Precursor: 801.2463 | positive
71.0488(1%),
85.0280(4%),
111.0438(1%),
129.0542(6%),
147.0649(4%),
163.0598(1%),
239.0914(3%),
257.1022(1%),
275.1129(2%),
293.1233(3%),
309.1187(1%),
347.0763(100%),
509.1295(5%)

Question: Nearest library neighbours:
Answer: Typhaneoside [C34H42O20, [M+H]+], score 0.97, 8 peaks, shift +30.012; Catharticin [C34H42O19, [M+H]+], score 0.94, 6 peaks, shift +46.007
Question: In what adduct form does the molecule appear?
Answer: [M+H]+
Question: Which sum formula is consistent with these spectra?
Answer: C35H44O21
Question: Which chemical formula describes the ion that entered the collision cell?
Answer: C35H45O21+
Question: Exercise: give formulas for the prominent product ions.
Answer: 509.1295 C23H25O13+, 347.0763 C17H15O8+, 147.0649 C6H11O4+, 129.0542 C6H9O3+, 85.0280 C4H5O2+
Question: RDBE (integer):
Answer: 14
Question: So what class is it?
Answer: Phenylpropanoids and polyketides > Flavonoids > Flavonoid glycosides
Question: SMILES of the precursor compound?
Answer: COc1cc(-c2oc3cc(O)c(OC)c(O)c3c(=O)c2OC2OC(COC3OC(C)C(O)C(O)C3O)C(O)C(O)C2OC2OC(C)C(O)C(O)C2O)ccc1O
Question: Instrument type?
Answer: Orbitrap ID-X
Question: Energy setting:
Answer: NCE 15
